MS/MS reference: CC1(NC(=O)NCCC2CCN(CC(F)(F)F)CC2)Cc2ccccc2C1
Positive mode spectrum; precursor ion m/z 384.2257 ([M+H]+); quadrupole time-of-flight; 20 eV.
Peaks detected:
strong (>30%): 194.1159 211.1426 237.1217 254.1479 384.2258
medium (5-30%): 131.0864 148.1131
CCS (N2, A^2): 181.6
